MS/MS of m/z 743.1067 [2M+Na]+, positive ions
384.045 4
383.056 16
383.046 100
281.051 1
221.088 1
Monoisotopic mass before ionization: 360.0580. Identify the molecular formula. C17H13FN2O4S. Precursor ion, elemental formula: C34H26F2N4NaO8S2+. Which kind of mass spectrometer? Bruker timsTOF Pro 2. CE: stepped 20/40/60 eV. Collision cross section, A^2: 248.1.
